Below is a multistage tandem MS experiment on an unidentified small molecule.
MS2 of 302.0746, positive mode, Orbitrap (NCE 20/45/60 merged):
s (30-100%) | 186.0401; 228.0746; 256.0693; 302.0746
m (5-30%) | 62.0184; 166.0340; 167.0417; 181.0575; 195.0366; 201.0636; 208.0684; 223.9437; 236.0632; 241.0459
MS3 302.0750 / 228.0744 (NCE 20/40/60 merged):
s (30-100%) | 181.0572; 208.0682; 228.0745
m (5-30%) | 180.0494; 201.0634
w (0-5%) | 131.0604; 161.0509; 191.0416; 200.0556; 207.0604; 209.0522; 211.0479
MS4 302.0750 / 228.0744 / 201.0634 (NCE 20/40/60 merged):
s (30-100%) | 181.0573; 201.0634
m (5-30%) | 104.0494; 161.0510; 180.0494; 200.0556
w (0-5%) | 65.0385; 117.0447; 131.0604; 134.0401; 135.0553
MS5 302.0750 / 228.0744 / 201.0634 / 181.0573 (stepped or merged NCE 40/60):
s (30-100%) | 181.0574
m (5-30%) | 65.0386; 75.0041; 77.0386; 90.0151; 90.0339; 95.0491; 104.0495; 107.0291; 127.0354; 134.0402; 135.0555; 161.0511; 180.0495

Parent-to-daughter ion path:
C12H11F3N3O3+, minus C2H2O3 gives C10H9F3N3+, minus CHN gives C9H8F3N2+, minus FH gives C9H7F2N2+
Question: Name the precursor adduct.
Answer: [M+H]+
Question: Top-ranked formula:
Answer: C12H10F3N3O3
Question: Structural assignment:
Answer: CC(NC(=O)c1ccn2cc(C(F)(F)F)nc2c1)C(=O)O
